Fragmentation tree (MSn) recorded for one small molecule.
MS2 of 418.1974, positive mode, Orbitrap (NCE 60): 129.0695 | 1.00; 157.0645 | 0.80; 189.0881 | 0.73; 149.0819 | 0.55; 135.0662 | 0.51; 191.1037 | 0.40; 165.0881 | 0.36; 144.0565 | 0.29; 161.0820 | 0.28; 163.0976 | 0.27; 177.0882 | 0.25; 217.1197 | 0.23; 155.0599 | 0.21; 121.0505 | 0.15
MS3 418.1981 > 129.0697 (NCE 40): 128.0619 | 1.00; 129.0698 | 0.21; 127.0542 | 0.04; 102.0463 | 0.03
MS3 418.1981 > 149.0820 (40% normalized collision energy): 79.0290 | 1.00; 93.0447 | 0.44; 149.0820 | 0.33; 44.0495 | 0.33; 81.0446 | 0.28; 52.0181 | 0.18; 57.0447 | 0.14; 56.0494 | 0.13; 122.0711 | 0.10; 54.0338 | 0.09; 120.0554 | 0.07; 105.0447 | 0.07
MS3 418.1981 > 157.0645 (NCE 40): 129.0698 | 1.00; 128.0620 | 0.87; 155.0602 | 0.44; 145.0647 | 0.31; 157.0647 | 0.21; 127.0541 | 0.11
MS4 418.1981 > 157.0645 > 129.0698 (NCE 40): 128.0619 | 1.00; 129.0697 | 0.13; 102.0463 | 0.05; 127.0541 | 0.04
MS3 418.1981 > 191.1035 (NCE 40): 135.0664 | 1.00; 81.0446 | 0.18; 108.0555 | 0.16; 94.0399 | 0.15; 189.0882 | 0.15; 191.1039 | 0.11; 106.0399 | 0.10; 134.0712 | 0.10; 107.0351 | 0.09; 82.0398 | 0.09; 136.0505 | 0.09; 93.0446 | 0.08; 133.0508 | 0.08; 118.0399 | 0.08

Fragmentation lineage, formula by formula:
C22H24N7O2+ -(C12H15N7O2)-> C10H9+
C22H24N7O2+ -(C11H15N7O)-> C11H9O+ -(CO)-> C10H9+
C22H24N7O2+ -(C14H13NO2)-> C8H11N6+
Adduct: [M+H]+
Formula: C22H23N7O2
Smiles: CCn1nnc2c(N3CCN(C(=O)COc4ccc5ccccc5c4)CC3)ncnc21
